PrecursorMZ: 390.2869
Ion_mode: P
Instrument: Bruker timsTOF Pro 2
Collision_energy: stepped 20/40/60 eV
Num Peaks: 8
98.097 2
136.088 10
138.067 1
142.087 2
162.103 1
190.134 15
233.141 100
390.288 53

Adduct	[M+H]+
Neutral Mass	389.2791
Candidate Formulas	C21H35N5O2 (+1.4 ppm), C21H43NOS2 (+2.6 ppm), C19H34F3N5 (+7.7 ppm), C16H33F2N9 (-7.9 ppm), C18H36F5N3 (-8.5 ppm); 14 CHNOPSFCl formulas within 10 ppm
Formula	C21H35N5O2
Fragments	233.141 C12H17N4O+; 190.134 C11H16N3+; 136.088 C7H10N3+
Smiles	C1CCC(OCCC)CCN1C(=O)NC1CCN(c2cc(C)nc(C)n2)CC1
